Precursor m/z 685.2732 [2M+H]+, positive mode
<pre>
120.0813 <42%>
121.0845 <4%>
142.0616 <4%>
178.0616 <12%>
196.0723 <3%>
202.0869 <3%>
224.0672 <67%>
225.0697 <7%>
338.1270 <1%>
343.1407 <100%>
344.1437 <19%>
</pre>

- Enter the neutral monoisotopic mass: 342.1328
- Best-fit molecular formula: C17H18N4O4
- Report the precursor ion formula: C34H37N8O8+
- Can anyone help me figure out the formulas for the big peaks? 343.1407 C17H19N4O4+, 224.0672 C9H10N3O4+, 120.0813 C8H10N+
- Number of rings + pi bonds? 11
- What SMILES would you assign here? Cc1ccc(N2CC(C(=O)Nc3ccn(CC(=O)O)n3)CC2=O)cc1
- Which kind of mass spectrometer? Bruker timsTOF Pro 2
- CE: stepped 20/40/60 eV
- Collision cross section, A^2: 249.9
